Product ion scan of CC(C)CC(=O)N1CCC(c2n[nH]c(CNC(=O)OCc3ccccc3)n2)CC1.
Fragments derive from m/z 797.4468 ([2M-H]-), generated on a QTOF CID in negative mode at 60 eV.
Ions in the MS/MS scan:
mz 290.162 abund 1.00 [C14H20N5O2-],
mz 247.156 abund 0.12 [C13H19N4O-],
mz 219.150 abund 0.06
CCS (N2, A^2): 288.3
